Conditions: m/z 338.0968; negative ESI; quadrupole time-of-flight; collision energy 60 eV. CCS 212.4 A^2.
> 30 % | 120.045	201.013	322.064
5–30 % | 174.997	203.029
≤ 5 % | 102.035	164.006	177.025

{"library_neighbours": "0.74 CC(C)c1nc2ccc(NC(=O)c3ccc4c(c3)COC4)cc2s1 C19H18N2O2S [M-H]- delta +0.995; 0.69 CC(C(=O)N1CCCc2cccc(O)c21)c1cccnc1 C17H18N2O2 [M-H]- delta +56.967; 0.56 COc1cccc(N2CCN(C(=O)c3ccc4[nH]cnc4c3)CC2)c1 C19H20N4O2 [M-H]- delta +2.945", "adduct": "[M-H]-", "candidate_formulas": "C18H17N3O2S (-0.2 ppm), C16H19FNO4P (+1.5 ppm), C18H14F5N (-1.7 ppm), C9H17F4N3O6 (-3.8 ppm); 73 CHNOPSFCl formulas within 10 ppm", "formula": "C18H17N3O2S", "fragments": "322.064 C17H12N3O2S-, 203.029 C10H7N2OS-, 201.013 C10H5N2OS-, 174.997 C8H3N2OS-, 120.045 C7H6NO-", "smiles": "CC(C)c1nc2ccc(NC(=O)c3ccc(C(N)=O)cc3)cc2s1"}
